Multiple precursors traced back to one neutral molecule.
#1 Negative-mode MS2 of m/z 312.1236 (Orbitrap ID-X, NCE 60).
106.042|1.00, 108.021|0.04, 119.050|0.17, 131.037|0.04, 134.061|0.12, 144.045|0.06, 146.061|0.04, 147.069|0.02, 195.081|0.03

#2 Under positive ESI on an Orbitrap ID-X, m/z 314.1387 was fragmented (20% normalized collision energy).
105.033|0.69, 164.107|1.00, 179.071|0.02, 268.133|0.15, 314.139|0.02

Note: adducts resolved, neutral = 313.1309 from 312.1236 as [M-H]-; 313.1314 from 314.1387 as [M+H]+.
What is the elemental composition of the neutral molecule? C18H19NO4
Main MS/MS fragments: from the [M+H]+ precursor, 268.133 C17H18NO2+, 164.107 C10H14NO+, 105.033 C7H5O+
Chemical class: Amino acids, peptides, and analogues
What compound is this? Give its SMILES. C(=O)(c1ccccc1)N(C)C(Cc1ccccc1OC)C(=O)O
